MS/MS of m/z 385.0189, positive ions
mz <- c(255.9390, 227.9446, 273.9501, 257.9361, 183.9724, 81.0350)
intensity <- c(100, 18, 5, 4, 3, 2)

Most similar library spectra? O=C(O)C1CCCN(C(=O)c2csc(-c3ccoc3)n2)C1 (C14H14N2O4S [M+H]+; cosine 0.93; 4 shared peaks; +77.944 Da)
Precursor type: [M+H]+
What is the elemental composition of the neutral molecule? C16H14Cl2N2O3S
How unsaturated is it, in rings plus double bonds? 10
Elucidated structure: COC(=O)C1CC(NC(=O)c2csc(-c3c(Cl)cccc3Cl)n2)C1
Which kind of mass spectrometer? Bruker timsTOF Pro 2
Energy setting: 40 eV
